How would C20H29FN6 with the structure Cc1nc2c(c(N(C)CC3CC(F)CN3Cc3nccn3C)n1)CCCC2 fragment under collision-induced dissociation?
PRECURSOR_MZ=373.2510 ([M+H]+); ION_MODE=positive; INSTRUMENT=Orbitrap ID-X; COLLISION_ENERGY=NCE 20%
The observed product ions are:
95.0603 8
196.1244 36
353.2443 2
373.2507 100
